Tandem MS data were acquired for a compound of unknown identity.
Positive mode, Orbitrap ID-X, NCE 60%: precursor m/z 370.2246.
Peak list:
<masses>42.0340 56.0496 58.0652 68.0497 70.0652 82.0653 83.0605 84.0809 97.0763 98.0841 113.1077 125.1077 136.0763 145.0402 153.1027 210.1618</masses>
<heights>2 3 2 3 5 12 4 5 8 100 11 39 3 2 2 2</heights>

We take [M+H]+, so the intact neutral weighs 370.2246 - 1.0073 = 369.2173 Da.
Entry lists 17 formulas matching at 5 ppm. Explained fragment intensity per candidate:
C17H28FN5O3 -0.8 ppm, 99%
C18H32N3O3P -2.2 ppm, 99%
C20H27N5O2 +2.3 ppm, 100%
C19H32ClN3O2 -2.7 ppm, 99%
Going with C20H27N5O2 here - most fragments fit it, +2.3 ppm off, RDBE 10.
Formulas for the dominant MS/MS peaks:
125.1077 C7H13N2+, loss of C13H15N3O2
113.1077 C6H13N2+, loss of C14H15N3O2
98.0841 C5H10N2+, loss of C15H18N3O2
97.0763 C5H9N2+, loss of C15H19N3O2
84.0809 C5H10N+, loss of C15H18N4O2
82.0653 C5H8N+, loss of C15H20N4O2
70.0652 C4H8N+, loss of C16H20N4O2
Identified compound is N-cyclopropyl-2-{4-[2-(3-phenyl-1,2,4-oxadiazol-5-yl)ethyl]piperazin-1-yl}propanamide; C20H27N5O2; CC(C(=O)NC1CC1)N1CCN(CCc2nc(-c3ccccc3)no2)CC1
